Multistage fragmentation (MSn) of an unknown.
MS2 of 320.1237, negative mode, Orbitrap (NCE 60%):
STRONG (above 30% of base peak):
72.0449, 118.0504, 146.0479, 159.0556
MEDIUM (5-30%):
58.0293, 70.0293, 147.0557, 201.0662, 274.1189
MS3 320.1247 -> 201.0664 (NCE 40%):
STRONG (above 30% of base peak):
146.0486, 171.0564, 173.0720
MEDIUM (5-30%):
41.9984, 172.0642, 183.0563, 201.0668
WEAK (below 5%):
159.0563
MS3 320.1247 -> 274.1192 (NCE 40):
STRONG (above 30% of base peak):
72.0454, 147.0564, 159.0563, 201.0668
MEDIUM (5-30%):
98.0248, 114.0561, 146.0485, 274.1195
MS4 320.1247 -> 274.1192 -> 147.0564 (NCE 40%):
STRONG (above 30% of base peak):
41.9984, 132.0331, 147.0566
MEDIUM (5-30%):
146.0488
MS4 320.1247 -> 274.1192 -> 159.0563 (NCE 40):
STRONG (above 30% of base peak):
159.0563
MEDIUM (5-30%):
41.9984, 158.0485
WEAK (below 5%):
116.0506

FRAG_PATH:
C15H18N3O5- -(C4H9NO3)-> C11H9N2O2-
C15H18N3O5- -(CH2O2)-> C14H16N3O3- -(C6H9NO2)-> C8H7N2O-
C15H18N3O5- -(CH2O2)-> C14H16N3O3- -(C5H9NO2)-> C9H7N2O-
What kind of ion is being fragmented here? [M-H]-. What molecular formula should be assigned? C15H19N3O5. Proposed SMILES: CC(O)(CNC(=O)CCCc1ccc2[nH]c(=O)[nH]c2c1)C(=O)O.
